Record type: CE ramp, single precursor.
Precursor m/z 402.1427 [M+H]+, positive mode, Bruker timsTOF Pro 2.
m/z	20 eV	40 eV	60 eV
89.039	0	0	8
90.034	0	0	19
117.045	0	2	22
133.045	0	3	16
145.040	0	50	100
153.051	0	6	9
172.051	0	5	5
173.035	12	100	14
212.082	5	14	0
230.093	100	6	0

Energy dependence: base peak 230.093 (C12H12N3O2+) at low CE -> 145.040 (C8H5N2O+) at high CE.
1. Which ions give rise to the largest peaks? 230.093 C12H12N3O2+, 173.035 C9H5N2O2+, 145.040 C8H5N2O+, 133.045 C9H6F+, 117.045 C7H5N2+, 90.034 C6H4N+
2. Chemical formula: C21H18F3N3O2
3. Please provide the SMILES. CC(c1cccc(C(F)(F)F)c1)N(C(=O)c1n[nH]c2ccccc2c1=O)C1CC1
